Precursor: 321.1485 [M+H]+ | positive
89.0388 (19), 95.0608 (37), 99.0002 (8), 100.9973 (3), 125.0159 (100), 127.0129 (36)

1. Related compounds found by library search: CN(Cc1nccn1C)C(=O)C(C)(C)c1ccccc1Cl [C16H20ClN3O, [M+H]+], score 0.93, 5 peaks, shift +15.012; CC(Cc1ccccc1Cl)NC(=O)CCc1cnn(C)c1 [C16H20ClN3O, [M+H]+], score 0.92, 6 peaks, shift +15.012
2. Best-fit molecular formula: C16H21ClN4O
3. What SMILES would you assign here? CCN(CC(=O)NCc1cnn(C)c1)Cc1ccccc1Cl
4. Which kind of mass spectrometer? Bruker timsTOF Pro 2
5. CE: 60 eV
6. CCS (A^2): 174.7
